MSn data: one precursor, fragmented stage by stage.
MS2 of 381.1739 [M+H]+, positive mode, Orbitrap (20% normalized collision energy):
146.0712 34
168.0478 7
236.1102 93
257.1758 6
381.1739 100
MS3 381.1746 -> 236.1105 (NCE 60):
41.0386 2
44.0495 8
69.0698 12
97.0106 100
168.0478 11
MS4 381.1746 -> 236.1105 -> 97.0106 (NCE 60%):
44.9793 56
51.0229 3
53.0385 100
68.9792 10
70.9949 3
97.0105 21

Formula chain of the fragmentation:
C21H25N4OS+ -(C8H7N3)-> C13H18NOS+ -(C8H13NO)-> C5H5S+
Which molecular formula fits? C21H24N4OS. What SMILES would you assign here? O=C(Cc1cccs1)N(CCn1ccc(-c2ccncc2)n1)C1CCCC1.
